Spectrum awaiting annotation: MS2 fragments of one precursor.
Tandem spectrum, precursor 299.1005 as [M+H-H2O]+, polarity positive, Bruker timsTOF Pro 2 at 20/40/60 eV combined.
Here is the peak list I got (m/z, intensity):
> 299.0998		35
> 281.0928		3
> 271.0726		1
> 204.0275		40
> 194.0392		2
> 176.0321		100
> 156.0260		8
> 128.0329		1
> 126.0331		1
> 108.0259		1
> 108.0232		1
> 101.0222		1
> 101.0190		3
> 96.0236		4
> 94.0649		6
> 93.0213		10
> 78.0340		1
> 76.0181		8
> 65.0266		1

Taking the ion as [M+H-H2O]+, the neutral mass is 299.1005 + 17.0033 = 316.1038 Da.
formula_candidates=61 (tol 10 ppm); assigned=C14H15F3N2O3; error=+1.0 ppm; rdbe=7
Fragment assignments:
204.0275 C8H5F3NO2+, loss of C6H9N
176.0321 C7H5F3NO+, loss of C7H9NO
156.0260 C7H4F2NO+, loss of C7H10FNO
94.0649 C6H8N+, loss of C8H6F3NO2
93.0213 C5H3NO+, loss of C9H11F3NO
76.0181 C5H2N+, loss of C9H12F3NO2
What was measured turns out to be O=C(c1ccc(OCC(F)(F)F)cn1)N1CC(O)C2(CC2)C1, i.e. C14H15F3N2O3.
